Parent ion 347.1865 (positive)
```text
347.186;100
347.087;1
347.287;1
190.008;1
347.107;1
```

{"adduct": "[M+H]+", "candidate_formulas": "C21H22N4O (-0.4 ppm), C15H29F3O3S (+0.8 ppm), C13H26N6O3S (+1.5 ppm), C18H28F2O2S (+4.1 ppm); 23 CHNOPSFCl formulas within 5 ppm", "formula": "C21H22N4O", "instrument": "Orbitrap ID-X", "collision_energy": "NCE 20%"}
